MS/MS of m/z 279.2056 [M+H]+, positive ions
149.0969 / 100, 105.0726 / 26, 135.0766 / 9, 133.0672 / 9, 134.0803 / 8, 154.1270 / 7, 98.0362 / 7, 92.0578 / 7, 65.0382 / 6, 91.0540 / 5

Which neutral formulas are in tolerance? C11H27ClN6 (-0.9 ppm), C16H26N2O2 (-4.0 ppm), C13H27FN2O3 (-8.1 ppm); 8 CHNOPSFCl formulas within 10 ppm
Molecular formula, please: C16H26N2O2
Peak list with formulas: 149.0969 C10H13O+; 133.0672 C9H9O+; 105.0726 C8H9+; 91.0540 C7H7+; 65.0382 C5H5+
Do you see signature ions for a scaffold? 91.0540 = benzyl/tropylium
From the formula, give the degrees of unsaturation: 5
Identify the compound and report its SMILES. COc1c(C)cc(CN(C)C(=O)C(N)C(C)C)cc1C
Which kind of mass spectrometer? Bruker timsTOF Pro 2
Collision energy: 40 eV
Collision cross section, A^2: 171.6
